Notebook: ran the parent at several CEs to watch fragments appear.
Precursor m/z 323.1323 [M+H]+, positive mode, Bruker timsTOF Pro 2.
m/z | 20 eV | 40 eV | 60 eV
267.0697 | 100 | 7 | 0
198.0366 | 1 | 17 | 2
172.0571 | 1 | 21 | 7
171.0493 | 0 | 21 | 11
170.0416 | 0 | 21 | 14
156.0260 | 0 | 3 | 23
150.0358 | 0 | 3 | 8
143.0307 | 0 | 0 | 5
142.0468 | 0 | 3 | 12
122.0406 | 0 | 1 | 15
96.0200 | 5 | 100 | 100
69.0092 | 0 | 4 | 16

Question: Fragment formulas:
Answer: 267.0697 C11H9F2N4O2+; 198.0366 C9H6F2NO2+; 172.0571 C8H8F2NO+; 170.0416 C8H6F2NO+; 156.0260 C7H4F2NO+; 142.0468 C7H6F2N+; 122.0406 C7H5FN+
Question: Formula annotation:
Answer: C15H16F2N4O2
Question: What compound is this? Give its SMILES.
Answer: CC(C)(C)n1cnc(C(=O)N2CCOc3c2ccc(F)c3F)n1
